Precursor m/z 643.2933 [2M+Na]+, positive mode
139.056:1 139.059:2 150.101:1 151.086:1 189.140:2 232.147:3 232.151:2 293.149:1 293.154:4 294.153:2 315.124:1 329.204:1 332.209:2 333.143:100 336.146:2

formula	C15H22N2O5
fragments	333.143 C15H22N2NaO5+
smiles	CNC(=O)C1(COC)CCCN1C(=O)c1ccc(COC)o1
instrument	Bruker timsTOF Pro 2
collision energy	60 eV
ccs	247.7
